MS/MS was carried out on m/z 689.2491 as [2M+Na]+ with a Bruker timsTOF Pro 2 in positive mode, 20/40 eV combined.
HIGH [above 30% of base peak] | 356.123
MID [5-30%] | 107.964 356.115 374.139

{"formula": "C17H20FN3OS", "groups": "amide, thioether, benzene ring, pyrazole, aryl fluoride", "smiles": "Cc1cc(C)n(-c2ccc(C(=O)NC3CCSCC3)cc2F)n1"}
